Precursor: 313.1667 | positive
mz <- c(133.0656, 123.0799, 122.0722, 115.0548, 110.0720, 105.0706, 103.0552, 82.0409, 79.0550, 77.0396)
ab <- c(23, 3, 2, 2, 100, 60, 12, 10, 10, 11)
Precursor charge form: [M+H]+
Monoisotopic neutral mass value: 312.1586
Formula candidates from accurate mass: C9H22ClFN8O (+1.6 ppm), C17H20N4O2 (+2.6 ppm), C14H26F2O3S (+7.5 ppm); 31 CHNOPSFCl formulas within 10 ppm
Predicted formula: C17H20N4O2
Which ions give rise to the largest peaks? 133.0656 C9H9O+; 110.0720 C5H8N3+; 105.0706 C8H9+; 103.0552 C8H7+; 77.0396 C6H5+
Hallmark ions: 77.0396 = phenyl
Q: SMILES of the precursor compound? CN(Cc1nnc2n1CCC2)C(=O)C1CCOc2ccccc21
Which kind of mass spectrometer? Bruker timsTOF Pro 2
Energy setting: 60 eV
CCS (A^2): 171.7
